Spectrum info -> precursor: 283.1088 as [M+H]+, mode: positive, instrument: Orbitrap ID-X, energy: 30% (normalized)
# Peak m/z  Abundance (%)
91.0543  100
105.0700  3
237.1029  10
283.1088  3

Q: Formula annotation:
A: C16H14N2O3
Q: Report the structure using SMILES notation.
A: O=C(O)COc1nn(Cc2ccccc2)c2ccccc12
Q: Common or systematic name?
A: bendazac
